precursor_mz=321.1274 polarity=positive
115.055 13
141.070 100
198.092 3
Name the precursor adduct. [M+H]+. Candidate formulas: C16H20N2O3S (+2.1 ppm), C21H17FO2 (-3.5 ppm), C10H22F2N2O5S (-5.1 ppm), C8H16F4N6O3 (-5.9 ppm), C18H21ClO3 (+6.9 ppm); 55 CHNOPSFCl formulas within 10 ppm. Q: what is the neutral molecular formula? C16H20N2O3S. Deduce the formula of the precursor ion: C16H21N2O3S+. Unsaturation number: 8. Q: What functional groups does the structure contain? sulfone, urea, benzene ring. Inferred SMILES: CN(Cc1cccc2ccccc12)C(=O)NCCS(C)(=O)=O. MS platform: Bruker timsTOF Pro 2. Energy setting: 20/40/60 eV combined. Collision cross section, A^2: 170.5.
